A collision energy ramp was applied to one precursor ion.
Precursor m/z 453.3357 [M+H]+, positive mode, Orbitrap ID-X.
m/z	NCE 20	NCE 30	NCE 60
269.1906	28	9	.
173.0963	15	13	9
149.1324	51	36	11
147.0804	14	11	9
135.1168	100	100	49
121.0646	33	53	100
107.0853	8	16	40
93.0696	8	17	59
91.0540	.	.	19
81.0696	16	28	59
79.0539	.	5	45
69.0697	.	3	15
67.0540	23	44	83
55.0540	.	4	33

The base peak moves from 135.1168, C10H15+, at the lowest energy to 121.0646, C8H9O+, at the highest.
1. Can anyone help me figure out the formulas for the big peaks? 269.1906 C19H25O+; 173.0963 C12H13O+; 149.1324 C11H17+; 147.0804 C10H11O+; 135.1168 C10H15+; 121.0646 C8H9O+; 107.0853 C8H11+; 93.0696 C7H9+
2. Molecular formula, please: C30H44O3
3. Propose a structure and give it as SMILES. C=CCCCCCCCCC(=O)OC1CCC2C3CCC4=CC(=O)C=CC4(C)C3CCC12C
4. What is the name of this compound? Boldenone undecylenate
